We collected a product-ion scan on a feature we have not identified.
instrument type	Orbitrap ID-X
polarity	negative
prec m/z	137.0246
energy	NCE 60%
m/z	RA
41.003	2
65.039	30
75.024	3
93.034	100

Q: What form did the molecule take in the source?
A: [M-H]-
Q: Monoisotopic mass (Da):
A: 138.0317
Q: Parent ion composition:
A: C7H5O3-
Q: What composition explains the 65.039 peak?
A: C5H5-
Q: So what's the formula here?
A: C7H6O3
Q: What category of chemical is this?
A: Benzenoids > Benzene and substituted derivatives > Benzoic acids and derivatives
Q: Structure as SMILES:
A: O=C(O)c1ccccc1O
Q: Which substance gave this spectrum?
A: salicylic acid
Q: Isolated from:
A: Nicotiana tabacum, Filipendula ulmaria and others
